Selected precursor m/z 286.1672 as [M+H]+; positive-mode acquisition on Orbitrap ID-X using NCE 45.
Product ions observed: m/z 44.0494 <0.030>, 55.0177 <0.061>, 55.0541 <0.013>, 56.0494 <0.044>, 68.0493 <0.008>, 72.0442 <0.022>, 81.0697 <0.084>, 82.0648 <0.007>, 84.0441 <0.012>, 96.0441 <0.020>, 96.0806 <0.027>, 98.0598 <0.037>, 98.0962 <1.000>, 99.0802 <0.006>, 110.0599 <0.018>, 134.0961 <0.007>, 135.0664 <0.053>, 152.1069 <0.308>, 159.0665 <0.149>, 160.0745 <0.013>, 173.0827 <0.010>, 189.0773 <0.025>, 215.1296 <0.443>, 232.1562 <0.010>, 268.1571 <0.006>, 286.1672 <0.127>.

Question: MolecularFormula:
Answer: C15H19N5O
Question: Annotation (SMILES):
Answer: C=CC(=O)N1CC(Nc2ncnc3[nH]ccc23)CCC1C
